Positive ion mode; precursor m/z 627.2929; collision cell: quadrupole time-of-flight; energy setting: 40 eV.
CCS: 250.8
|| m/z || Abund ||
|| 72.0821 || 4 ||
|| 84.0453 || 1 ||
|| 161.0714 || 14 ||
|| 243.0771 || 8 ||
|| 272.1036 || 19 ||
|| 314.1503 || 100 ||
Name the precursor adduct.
[2M+H]+
Deduce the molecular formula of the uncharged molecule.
C17H19N3O3
Which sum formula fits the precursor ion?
C34H39N6O6+
Fragment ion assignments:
314.1503 C17H20N3O3+, 272.1036 C14H14N3O3+, 243.0771 C13H11N2O3+, 161.0714 C9H9N2O+, 72.0821 C4H10N+
Can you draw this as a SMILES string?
CC(C)N1CC(C(=O)Nc2ccc(-c3cnco3)cc2)CC1=O
